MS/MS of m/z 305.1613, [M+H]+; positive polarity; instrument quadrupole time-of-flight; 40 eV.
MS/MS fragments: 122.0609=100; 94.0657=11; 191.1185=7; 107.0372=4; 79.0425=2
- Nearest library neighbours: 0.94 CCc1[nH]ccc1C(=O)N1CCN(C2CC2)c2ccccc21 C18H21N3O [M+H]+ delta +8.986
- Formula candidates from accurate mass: C15H20N4O3 (+1.6 ppm), C9H22F2N4O5 (-5.9 ppm), C13H17FN8 (-6.6 ppm); 20 CHNOPSFCl formulas within 10 ppm
- Determine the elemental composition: C15H20N4O3
- Exercise: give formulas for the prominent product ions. 191.1185 C11H15N2O+; 122.0609 C7H8NO+; 94.0657 C6H8N+
- Does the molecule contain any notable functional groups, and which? amide, pyrazole
- SMILES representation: CCc1[nH]ccc1C(=O)NC1COCC1Oc1cnn(C)c1
